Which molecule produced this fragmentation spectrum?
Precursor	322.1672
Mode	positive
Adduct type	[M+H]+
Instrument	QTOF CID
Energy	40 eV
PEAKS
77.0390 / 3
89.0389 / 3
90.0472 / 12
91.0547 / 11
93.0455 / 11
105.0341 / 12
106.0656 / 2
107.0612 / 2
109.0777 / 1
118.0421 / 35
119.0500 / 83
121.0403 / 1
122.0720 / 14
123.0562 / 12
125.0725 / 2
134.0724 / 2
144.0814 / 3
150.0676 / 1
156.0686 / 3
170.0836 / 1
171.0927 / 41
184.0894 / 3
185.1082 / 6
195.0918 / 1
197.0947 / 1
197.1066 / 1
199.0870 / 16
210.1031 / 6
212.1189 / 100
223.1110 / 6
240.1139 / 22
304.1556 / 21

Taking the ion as [M+H]+, the neutral mass is 322.1672 - 1.0073 = 321.1599 Da.
Formula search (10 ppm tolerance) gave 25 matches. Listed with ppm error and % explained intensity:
C15H20FN5O2 -0.6 ppm, 87%
C10H21ClFN9 +2.1 ppm, 89%
C16H24N3O2P -2.1 ppm, 87%
C18H19N5O +3.0 ppm, 99%
Evidence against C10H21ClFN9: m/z 304.1556 is matched only by C18H18N5+ from C18H19N5O.
The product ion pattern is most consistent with C18H19N5O (mass error +3.0 ppm, RDBE 12).
Diagnostic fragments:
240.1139 C14H14N3O+, loss of C4H6N2
212.1189 C13H14N3+, loss of C5H6N2O
171.0927 C11H11N2+, loss of C7H9N3O
119.0500 C8H7O+, loss of C10H13N5
118.0421 C6H4N3+, loss of C12H16N2O
Observed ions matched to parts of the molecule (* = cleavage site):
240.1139 *Cc1ccc(C(=O)Nc2cc3n(n2)CCC3)cc1
171.0927 *c1ccc(Cn2cc(C)cn2)cc1
119.0500 *Cc1ccc(C(*)=O)cc1
The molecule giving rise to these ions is Cc1cnn(Cc2ccc(C(=O)Nc3cc4n(n3)CCC4)cc2)c1 (C18H19N5O).
